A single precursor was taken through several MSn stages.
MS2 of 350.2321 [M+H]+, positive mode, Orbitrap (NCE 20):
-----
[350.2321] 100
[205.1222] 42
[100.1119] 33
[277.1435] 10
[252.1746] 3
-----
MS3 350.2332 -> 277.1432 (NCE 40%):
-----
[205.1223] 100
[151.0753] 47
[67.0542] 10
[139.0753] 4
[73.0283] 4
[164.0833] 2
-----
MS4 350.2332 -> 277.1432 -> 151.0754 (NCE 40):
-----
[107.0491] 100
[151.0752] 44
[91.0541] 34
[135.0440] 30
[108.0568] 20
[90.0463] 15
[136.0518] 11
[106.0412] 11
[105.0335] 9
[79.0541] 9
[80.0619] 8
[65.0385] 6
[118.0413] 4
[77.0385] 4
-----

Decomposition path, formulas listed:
C20H32NO4+ -(C4H11N)-> C16H21O4+ -(C7H10O2)-> C9H11O2+
1. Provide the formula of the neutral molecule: C20H31NO4
2. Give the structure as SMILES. c1cc(OC)c(OC)cc1C1(C(=O)OCCN(CC)CC)CCCC1
